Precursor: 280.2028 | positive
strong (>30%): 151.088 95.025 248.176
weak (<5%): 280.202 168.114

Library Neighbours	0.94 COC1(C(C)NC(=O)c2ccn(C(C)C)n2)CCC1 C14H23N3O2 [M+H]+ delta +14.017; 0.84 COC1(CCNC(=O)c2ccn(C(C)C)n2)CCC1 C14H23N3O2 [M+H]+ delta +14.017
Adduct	[M+H]+
Candidate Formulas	C8H25N9S (+0.6 ppm), C13H30NO3P (-2.9 ppm), C15H25N3O2 (+3.0 ppm), C10H26ClN7 (+6.1 ppm), C12H29N3O2S (-9.0 ppm); 9 CHNOPSFCl formulas within 10 ppm
Formula	C15H25N3O2
Fragments	248.176 C14H22N3O+; 168.114 C8H14N3O+; 151.088 C8H11N2O+; 95.025 C4H3N2O+
Smiles	C(C)(C)Cn1cc(C(=O)NC(C)C2(OC)CCC2)cn1
Instrument	Bruker timsTOF Pro 2
Collision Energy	20/40/60 eV combined
Ccs	170.9
